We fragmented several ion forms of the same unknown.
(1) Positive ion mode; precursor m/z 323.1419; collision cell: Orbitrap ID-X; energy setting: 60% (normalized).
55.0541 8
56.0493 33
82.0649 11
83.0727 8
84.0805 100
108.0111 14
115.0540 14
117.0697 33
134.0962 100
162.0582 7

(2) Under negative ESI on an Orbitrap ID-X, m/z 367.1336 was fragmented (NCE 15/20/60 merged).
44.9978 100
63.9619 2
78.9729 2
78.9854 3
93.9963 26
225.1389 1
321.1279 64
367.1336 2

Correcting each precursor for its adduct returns 322.1346 from 323.1419 as [M+H]+; 322.1354 from 367.1336 as [M+HCOO]-.
1. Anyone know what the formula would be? C16H22N2O3S
2. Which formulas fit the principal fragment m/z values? from the [M+H]+ precursor, 134.0962 C9H12N+, 117.0697 C9H9+, 115.0540 C9H7+, 84.0805 C5H10N+, 56.0493 C3H6N+
3. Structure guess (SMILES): CS(=O)(=O)N1CCC(C(=O)NC2(c3ccccc3)CC2)CC1
